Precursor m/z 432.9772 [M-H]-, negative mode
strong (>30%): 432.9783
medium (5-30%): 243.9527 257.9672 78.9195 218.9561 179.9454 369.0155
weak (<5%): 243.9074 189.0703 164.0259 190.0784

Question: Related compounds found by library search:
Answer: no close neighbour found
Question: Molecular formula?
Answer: C17H12BrFN4O2S
Question: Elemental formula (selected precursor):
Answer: C17H11BrFN4O2S-
Question: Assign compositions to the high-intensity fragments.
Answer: 243.9074 C7H3BrNO2S-, 179.9454 C7H3BrN-, 78.9195 Br-
Question: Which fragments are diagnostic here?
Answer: 78.9195 = bromide
Question: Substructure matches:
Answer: nitrile, sulfonamide, benzene ring, pyrazole, aryl fluoride, aryl bromide
Question: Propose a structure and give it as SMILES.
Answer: S(=O)(=O)(Nc1cc(C)nn1-c1ccc(F)cc1)c1cc(Br)cc(C#N)c1
Question: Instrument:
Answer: Bruker timsTOF Pro 2
Question: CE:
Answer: 20/40/60 eV combined
Question: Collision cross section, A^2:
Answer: 185.6
